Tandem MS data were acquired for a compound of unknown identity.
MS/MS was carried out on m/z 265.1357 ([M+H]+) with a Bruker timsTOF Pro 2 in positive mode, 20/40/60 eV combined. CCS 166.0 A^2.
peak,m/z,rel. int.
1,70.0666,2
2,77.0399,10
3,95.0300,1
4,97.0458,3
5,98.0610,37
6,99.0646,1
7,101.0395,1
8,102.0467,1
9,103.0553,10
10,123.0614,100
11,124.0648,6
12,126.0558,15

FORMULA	C14H17FN2O2
NAME	N-[(4-fluoro-3-methylphenyl)methyl]-2-(2-oxopyrrolidin-1-yl)acetamide
SMILES	Cc1cc(CNC(=O)CN2CCCC2=O)ccc1F
